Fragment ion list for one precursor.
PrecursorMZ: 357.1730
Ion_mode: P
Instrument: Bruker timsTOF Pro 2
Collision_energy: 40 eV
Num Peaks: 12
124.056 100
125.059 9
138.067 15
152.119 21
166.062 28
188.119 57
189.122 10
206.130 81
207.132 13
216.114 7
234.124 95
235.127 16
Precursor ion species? [M+H]+. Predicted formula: C19H21FN4O2. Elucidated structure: O=C(Nc1cc(C2CCCC2)[nH]n1)C1CC(=O)N(c2ccccc2F)C1. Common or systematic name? N-(5-cyclopentyl-1H-pyrazol-3-yl)-1-(2-fluorophenyl)-5-oxopyrrolidine-3-carboxamide.
